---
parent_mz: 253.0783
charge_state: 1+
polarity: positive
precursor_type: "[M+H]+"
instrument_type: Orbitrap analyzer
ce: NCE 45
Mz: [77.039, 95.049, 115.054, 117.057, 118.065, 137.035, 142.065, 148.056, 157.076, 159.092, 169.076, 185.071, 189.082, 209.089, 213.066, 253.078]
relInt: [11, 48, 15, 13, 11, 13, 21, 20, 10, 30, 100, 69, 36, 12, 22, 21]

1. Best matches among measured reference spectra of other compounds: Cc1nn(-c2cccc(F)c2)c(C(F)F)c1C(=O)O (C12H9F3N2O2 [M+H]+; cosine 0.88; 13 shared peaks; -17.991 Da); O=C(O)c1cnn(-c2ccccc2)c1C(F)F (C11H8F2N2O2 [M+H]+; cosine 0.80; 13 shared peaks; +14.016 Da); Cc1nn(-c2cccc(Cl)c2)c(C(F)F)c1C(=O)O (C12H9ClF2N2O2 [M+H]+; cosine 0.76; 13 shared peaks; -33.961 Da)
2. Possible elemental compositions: C12H10F2N2O2 (0.0 ppm), C9H17ClN2O2S (+4.4 ppm), C15H9FN2O (+4.5 ppm); 12 CHNOPSFCl formulas within 5 ppm
3. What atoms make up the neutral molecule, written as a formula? C12H10F2N2O2
4. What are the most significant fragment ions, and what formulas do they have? 213.066 C12H9N2O2+; 209.089 C11H11F2N2+; 189.082 C11H10FN2+; 185.071 C11H9N2O+; 169.076 C11H9N2+; 159.092 C10H11N2+; 142.065 C10H8N+; 137.035 C6H5N2O2+
5. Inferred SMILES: Cc1nn(-c2ccccc2)c(C(F)F)c1C(=O)O
